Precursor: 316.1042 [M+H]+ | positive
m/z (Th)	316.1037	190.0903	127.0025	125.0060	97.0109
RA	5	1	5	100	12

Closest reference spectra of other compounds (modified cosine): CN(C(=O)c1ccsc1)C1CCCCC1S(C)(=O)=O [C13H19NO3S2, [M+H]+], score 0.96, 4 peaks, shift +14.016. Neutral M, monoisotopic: 315.0963. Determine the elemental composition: C14H21NO3S2. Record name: N-(2-methanesulfonylcyclohexyl)-N,4-dimethylthiophene-3-carboxamide. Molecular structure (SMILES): Cc1cscc1C(=O)N(C)C1CCCCC1S(C)(=O)=O. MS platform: Bruker timsTOF Pro 2. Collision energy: 20/40/60 eV combined. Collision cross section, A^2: 165.2.
